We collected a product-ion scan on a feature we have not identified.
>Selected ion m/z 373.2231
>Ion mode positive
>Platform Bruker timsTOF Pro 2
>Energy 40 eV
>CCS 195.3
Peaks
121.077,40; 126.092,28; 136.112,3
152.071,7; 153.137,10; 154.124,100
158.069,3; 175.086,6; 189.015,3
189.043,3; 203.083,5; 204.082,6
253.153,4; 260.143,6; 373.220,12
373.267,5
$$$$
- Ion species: [M+H]+
- Mass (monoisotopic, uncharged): 372.2161
- Precursor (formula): C20H29N4O3+
- List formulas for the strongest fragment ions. 154.124 C9H16NO+; 153.137 C9H17N2+; 152.071 C8H10NO2+; 126.092 C7H12NO+; 121.077 C7H9N2+
- Any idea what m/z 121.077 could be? C7H9N2+
- The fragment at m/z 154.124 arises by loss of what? C11H13N3O2
- Which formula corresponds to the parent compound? C20H28N4O3
- Degrees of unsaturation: 9
- Contained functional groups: amide, lactam, pyridine
- Identified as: 5-oxo-N-[3-(2-oxoazepan-1-yl)propyl]-1-[(pyridin-2-yl)methyl]pyrrolidine-3-carboxamide
- What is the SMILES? O=C1CC(C(=O)NCCCN2CCCCCC2=O)CN1Cc1ccccn1
